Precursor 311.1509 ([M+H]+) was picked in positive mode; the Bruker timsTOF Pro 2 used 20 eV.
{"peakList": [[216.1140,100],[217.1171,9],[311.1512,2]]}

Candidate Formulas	C11H24Cl2N6 (-1.1 ppm), C17H18N4O2 (+2.1 ppm), C13H23FO7 (+2.7 ppm), C16H23ClN2O2 (-3.8 ppm); 33 CHNOPSFCl formulas within 10 ppm
Formula	C17H18N4O2
Smiles	C(Oc1cccnc1)C1CC(OC)CN1c1cccc(C#N)n1
